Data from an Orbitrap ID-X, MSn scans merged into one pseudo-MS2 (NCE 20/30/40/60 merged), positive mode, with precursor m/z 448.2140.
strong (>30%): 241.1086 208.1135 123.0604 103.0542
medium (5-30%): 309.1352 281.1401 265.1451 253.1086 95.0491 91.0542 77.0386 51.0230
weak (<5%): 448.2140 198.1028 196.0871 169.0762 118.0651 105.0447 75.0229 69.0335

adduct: [M+H]+
formula: C25H26FN5O2
smiles: Cc1ccc(-n2cc3c(C)nn(CCCC(=O)NCCc4ccc(F)cc4)c(=O)c3n2)cc1
name: K-Ras-PDEdelta-IN-1
